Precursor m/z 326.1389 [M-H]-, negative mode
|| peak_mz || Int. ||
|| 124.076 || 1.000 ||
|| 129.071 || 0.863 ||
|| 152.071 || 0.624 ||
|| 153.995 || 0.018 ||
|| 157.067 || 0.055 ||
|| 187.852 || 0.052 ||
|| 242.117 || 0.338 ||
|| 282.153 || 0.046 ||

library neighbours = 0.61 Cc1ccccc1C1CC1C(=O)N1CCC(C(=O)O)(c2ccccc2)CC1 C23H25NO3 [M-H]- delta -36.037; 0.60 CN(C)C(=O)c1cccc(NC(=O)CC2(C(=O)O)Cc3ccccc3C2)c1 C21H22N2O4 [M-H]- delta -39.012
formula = C19H21NO4
fragments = 242.117 C15H16NO2-; 157.067 C11H9O-; 152.071 C8H10NO2-; 129.071 C10H9-; 124.076 C7H10NO-
smiles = CCCN(C(=O)c1cc(C(=O)O)co1)C1CCc2ccccc2C1
instrument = Bruker timsTOF Pro 2
collision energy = 40 eV
ccs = 208.7
